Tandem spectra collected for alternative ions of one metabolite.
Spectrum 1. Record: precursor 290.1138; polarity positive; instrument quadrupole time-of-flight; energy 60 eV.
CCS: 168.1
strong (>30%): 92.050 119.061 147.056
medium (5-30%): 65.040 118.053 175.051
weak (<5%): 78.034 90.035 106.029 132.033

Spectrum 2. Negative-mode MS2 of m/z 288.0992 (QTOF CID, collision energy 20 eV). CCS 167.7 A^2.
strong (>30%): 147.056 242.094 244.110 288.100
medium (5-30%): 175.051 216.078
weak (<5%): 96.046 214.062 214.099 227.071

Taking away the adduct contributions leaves 289.1065 from 290.1138 as [M+H]+; 289.1065 from 288.0992 as [M-H]-.
{"formula": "C14H15N3O4", "fragments": "from the [M-H]- precursor, 244.110 C13H14N3O2-; 242.094 C13H12N3O2-; 216.078 C11H10N3O2-; 175.051 C9H7N2O2-; 147.056 C8H7N2O-", "smiles": "Cn1c(=O)[nH]c2ccc(C(=O)N3CCCC3C(=O)O)cc21", "name": "(2S)-1-(3-methyl-2-oxo-2,3-dihydro-1H-1,3-benzodiazole-5-carbonyl)pyrrolidine-2-carboxylic acid"}
